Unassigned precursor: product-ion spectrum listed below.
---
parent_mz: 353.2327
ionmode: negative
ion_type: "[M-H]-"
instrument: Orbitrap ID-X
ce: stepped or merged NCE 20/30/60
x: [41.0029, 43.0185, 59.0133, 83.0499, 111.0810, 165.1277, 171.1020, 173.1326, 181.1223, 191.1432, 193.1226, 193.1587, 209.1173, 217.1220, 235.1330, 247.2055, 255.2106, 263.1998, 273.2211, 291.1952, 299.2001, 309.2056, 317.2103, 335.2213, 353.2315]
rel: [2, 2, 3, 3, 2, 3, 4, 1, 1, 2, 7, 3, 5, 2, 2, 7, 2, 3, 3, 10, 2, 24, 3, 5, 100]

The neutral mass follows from [M-H]- as 353.2327 + 1.0073 = 354.2400 Da.
Mass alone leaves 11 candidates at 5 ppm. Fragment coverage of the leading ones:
C14H35N4O4P +1.1 ppm, 63%
C18H36F2O2S -1.2 ppm, 65%
C20H34O5 -1.8 ppm, 92%
C13H31FN6O4 +2.5 ppm, 63%
Annotation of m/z 273.2211 as C19H29O- requires C20H34O5; C18H36F2O2S cannot supply it.
The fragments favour C20H34O5 (-1.8 ppm; RDBE 4).
Fragments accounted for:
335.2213 C20H31O4-, loss of water (H2O)
309.2056 C18H29O4-, loss of C2H4O
291.1952 C18H27O3-, loss of C2H6O2
247.2055 C17H27O-, loss of C3H6O4
209.1173 C12H17O3-, loss of C8H16O2
193.1226 C12H17O2-, loss of C8H16O3
171.1020 C9H15O3-, loss of C11H18O2
Fragment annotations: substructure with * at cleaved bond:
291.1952 *CCCC=CCC1C(O)CC(O)C1C=CC(O)CCCC*
193.1226 *C=CC1C(O)CC(O)C1CC=CCC*
Compound: (Z)-7-[(1R,3R,5S)-3,5-dihydroxy-2-[(E,3S)-3-hydroxyoct-1-enyl]cyclopentyl]hept-5-enoic acid. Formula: C20H34O5. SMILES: CCCCCC(O)C=CC1C(O)CC(O)C1CC=CCCCC(=O)O.
Taxa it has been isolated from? Larix sibirica, Homo sapiens, Allium sativum and 2 more
